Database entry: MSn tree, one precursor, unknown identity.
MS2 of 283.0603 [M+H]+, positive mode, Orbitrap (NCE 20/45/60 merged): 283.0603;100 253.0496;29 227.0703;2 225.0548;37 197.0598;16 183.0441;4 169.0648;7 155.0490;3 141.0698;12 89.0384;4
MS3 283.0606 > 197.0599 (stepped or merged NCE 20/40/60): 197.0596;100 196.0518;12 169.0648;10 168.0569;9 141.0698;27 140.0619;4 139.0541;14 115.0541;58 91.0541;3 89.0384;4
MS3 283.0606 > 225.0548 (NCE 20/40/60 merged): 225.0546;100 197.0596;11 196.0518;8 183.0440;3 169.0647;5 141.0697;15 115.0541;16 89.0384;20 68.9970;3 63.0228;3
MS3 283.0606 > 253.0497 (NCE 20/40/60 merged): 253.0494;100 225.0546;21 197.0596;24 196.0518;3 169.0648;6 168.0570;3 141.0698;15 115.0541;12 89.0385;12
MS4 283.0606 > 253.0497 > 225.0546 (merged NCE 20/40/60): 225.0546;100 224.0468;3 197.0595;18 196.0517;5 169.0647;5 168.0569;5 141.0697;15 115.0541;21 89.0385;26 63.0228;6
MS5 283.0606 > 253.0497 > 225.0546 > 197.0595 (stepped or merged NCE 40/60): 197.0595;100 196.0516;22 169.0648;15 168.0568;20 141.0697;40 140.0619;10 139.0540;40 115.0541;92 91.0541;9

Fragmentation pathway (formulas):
C16H11O5+ -(C2H2O2)-> C14H9O3+
C16H11O5+ -(CH2O)-> C15H9O4+ -(CO)-> C14H9O3+ -(CO)-> C13H9O2+
- Which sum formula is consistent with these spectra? C16H10O5
- What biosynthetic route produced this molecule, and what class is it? Shikimates and Phenylpropanoids > Isoflavonoids > Isoflavones
- Molecular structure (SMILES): c1cc2c(cc1-c1coc3cc(O)ccc3c1=O)OCO2
- Can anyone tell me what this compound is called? Pseudobaptigenin
